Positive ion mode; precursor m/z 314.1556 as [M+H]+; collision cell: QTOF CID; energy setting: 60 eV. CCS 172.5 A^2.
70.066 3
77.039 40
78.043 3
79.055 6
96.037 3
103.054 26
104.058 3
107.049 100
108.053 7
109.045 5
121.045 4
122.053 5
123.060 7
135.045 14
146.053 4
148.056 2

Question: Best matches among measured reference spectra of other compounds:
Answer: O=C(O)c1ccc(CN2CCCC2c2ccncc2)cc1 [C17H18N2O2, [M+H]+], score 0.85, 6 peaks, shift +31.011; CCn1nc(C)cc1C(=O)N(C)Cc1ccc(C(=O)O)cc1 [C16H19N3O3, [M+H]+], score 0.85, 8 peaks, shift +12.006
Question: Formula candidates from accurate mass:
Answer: C13H26Cl2FN3 (-1.5 ppm), C19H20FNO2 (+1.6 ppm), C12H28NO4PS (+2.1 ppm), C19H23NOS (-5.5 ppm), C11H25ClFN5S (-6.4 ppm); 29 CHNOPSFCl formulas within 10 ppm
Question: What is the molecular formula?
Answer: C19H20FNO2
Question: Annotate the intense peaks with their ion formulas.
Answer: 135.045 C8H7O2+, 123.060 C8H8F+, 107.049 C7H7O+, 103.054 C8H7+, 77.039 C6H5+
Question: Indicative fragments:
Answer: 109.045 = fluorobenzyl; 77.039 = phenyl
Question: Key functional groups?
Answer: carboxylic acid, tertiary amine, benzene ring, aryl fluoride
Question: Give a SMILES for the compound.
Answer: O=C(O)c1ccc(CN(CCc2ccc(F)cc2)C2CC2)cc1
